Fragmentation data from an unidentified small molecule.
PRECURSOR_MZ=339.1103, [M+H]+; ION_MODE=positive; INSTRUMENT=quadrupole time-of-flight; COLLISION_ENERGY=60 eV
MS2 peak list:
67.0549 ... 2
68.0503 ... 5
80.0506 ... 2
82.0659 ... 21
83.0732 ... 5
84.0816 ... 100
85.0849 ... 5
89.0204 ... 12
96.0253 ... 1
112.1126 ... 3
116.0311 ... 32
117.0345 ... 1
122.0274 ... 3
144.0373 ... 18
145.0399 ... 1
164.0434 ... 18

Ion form [M+H]+; neutral M computed as 339.1103 - 1.0073 = 338.1030.
83 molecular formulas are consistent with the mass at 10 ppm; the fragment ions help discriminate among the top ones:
C14H15FN4O5 +1.1 ppm, 98%
C12H17F3N4O2S +1.8 ppm, 97%
C10H14N10O2S +2.5 ppm, 98%
C17H14F4N2O -3.6 ppm, 98%
Coverage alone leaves C12H17F3N4O2S and C14H15FN4O5 tied. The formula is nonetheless C12H17F3N4O2S (+1.8 ppm, RDBE 5).
Sub-formulas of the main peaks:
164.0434 C5H5F3N3+, loss of C7H13NO2S
144.0373 C5H4F2N3+, loss of C7H14FNO2S
122.0274 C3H8NO2S+, loss of C9H10F3N3
84.0816 C5H10N+, loss of C7H8F3N3O2S; tetrahydropyridinium (piperidine type)
82.0659 C5H8N+, loss of C7H10F3N3O2S
68.0503 C4H6N+, loss of C8H12F3N3O2S
The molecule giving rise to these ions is CCS(=O)(=O)N1CCC(Nc2ccc(C(F)(F)F)nn2)CC1 (C12H17F3N4O2S).
